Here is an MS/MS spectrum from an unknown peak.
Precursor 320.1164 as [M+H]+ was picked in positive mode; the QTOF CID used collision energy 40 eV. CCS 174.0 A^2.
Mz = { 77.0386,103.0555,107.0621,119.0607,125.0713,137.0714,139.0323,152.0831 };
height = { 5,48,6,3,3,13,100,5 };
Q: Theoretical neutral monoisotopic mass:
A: 319.1088
Q: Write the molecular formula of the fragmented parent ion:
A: C16H19ClN3O2+
Q: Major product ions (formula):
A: 139.0323 C8H8Cl+; 137.0714 C7H9N2O+; 119.0607 C7H7N2+; 103.0555 C8H7+; 77.0386 C6H5+
Q: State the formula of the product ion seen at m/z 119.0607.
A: C7H7N2+
Q: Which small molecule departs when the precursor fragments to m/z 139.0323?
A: C8H11N3O2
Q: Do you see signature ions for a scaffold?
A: 77.0386 = phenyl
Q: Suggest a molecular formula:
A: C16H18ClN3O2
Q: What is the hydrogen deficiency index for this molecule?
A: 9
Q: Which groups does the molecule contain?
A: amide; benzene ring; pyrazole; aryl chloride
Q: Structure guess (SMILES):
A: CC(NC(=O)Cn1cc2c(n1)CCOC2)c1ccc(Cl)cc1
